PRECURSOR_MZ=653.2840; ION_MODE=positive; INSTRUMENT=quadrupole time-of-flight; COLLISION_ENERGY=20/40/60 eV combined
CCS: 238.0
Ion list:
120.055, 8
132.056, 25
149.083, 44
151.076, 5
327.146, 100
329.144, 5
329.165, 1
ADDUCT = [2M+H]+
NEUTRAL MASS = 326.1379
FORMULA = C17H18N4O3
PRECURSOR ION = C34H37N8O6+
GROUPS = amide; methoxy; benzene ring; pyridine
SMILES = COc1ccc(CC(=O)NCc2nnc3ccccn23)cc1OC
